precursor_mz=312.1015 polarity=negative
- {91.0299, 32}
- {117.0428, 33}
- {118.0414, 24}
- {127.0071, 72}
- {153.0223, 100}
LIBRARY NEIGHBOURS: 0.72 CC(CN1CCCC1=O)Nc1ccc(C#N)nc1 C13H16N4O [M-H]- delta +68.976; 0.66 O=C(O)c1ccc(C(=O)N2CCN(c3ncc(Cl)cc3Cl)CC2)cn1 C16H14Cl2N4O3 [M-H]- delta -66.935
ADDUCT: [M-H]-
NEUTRAL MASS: 313.1094
FORMULA: C16H16ClN5
GROUPS: nitrile, pyridine, piperidine, aryl chloride
SMILES: N#Cc1ccc(N2CCC(Nc3ccc(Cl)cn3)CC2)nc1
INSTRUMENT: Bruker timsTOF Pro 2
COLLISION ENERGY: 60 eV
CCS: 178.0
